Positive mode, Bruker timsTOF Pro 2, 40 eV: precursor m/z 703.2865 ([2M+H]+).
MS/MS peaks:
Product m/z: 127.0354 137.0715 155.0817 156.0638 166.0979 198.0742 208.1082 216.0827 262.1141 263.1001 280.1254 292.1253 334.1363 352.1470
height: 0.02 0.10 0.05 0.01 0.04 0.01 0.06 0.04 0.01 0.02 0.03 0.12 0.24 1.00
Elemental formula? C17H19F2N3O3. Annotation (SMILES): OC(=O)CCN(Cc1cccc(F)c1F)C(=O)c1cc(C(C)C)[nH]n1.
